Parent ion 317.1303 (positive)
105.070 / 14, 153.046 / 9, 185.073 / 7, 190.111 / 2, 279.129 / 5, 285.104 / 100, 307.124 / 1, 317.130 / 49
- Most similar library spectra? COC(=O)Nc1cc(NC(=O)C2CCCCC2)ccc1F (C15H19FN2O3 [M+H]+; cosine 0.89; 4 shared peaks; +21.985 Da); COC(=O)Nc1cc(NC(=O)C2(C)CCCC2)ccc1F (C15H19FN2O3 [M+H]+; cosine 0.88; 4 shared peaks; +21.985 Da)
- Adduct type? [M+H]+
- Which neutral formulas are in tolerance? C17H17FN2O3 (+2.2 ppm), C13H16N8S (+3.7 ppm), C9H21FN4O5S (+4.3 ppm), C12H18ClFN6O (+4.9 ppm), C9H22ClFN6OS (-5.7 ppm); 53 CHNOPSFCl formulas within 10 ppm
- Proposed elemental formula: C17H17FN2O3
- Structural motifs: amide, methoxy, carbamate, benzene ring, aryl fluoride
- SMILES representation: COC(=O)Nc1cc(NC(=O)Cc2ccccc2C)ccc1F
- Instrument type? Bruker timsTOF Pro 2
- Energy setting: 20 eV
- CCS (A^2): 174.5
